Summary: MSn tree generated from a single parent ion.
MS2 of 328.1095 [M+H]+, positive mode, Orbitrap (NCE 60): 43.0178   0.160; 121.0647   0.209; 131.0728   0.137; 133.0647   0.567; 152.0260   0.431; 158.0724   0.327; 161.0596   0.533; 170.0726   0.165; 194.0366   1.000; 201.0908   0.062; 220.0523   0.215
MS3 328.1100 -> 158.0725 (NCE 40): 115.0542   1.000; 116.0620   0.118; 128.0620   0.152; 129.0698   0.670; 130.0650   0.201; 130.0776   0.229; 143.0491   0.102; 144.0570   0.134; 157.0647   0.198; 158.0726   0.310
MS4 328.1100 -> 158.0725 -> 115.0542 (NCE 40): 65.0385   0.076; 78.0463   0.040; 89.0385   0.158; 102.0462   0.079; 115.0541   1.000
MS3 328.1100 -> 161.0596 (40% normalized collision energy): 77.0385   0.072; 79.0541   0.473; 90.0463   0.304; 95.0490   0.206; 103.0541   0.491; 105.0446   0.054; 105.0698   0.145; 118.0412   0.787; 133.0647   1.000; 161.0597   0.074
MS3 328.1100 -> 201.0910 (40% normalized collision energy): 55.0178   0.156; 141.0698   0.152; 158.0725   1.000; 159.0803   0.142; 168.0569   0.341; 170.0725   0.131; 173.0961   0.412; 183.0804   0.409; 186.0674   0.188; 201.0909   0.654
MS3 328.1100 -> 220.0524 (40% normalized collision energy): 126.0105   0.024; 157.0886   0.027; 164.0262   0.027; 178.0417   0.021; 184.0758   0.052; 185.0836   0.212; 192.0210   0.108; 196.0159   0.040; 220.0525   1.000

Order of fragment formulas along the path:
C19H19ClNO2+ -(C9H10ClN)-> C10H9O2+
C19H19ClNO2+ -(C6H6ClN)-> C13H13O2+
C19H19ClNO2+ -(C7H8O)-> C12H11ClNO+
Formula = C19H18ClNO2
Smiles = COc1ccc(C2CC(=O)C=C(Nc3ccc(Cl)cc3)C2)cc1
